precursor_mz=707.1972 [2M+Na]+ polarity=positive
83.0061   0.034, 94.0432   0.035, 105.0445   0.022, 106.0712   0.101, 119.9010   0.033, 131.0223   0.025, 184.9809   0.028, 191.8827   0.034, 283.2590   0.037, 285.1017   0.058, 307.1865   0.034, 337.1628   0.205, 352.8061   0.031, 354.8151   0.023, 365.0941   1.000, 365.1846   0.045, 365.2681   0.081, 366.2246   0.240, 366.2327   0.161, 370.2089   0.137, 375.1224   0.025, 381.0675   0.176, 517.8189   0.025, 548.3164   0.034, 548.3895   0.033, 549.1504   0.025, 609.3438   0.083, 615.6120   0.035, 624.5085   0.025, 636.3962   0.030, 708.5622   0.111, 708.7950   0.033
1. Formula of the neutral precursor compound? C18H18N2O3S
2. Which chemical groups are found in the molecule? methoxy, thioether, benzene ring
3. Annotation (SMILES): c1cccc(CCSc2nnc(-c3cc(OC)cc(OC)c3)o2)c1
4. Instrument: Bruker timsTOF Pro 2
5. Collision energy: stepped 20/40/60 eV
6. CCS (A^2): 271.4
